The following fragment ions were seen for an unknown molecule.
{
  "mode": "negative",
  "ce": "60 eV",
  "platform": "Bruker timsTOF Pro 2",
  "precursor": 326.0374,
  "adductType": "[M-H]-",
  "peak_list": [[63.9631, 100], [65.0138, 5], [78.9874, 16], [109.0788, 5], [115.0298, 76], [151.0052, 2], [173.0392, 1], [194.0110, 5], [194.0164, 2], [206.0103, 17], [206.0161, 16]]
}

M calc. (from [M-H]-): 326.0374 + 1.0073 = 327.0447 Da
Taking C13H14ClN3O3S from the 89 candidates at 10 ppm (+0.7 ppm error, RDBE 8).
Peak-by-peak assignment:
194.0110 C8H5ClN3O-, loss of C5H8O2S
115.0298 C7H3N2-, loss of C6H10ClNO3S
78.9874 CH3O2S-, loss of C12H10ClN3O
63.9631 O2S-, loss of C13H13ClN3O
Structure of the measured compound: 3-({[3-(3-chlorophenyl)-1,2,4-oxadiazol-5-yl]amino}methyl)-1lambda6-thiolane-1,1-dione, C13H14ClN3O3S, O=S1(=O)CCC(CNc2nc(-c3cccc(Cl)c3)no2)C1.
